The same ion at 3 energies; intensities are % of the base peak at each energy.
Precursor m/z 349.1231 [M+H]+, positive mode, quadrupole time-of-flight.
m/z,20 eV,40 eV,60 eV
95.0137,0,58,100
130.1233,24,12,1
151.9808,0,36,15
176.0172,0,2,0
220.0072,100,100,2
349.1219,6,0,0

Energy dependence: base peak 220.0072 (C10H6NO3S+) at low CE -> 95.0137 (C5H3O2+) at high CE.
1. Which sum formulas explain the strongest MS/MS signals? 220.0072 C10H6NO3S+, 151.9808 C6H2NO2S+, 130.1233 C7H16NO+, 95.0137 C5H3O2+
2. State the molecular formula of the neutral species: C17H20N2O4S
3. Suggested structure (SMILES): CCN(CC1CCOC1)C(=O)c1ccsc1NC(=O)c1ccco1
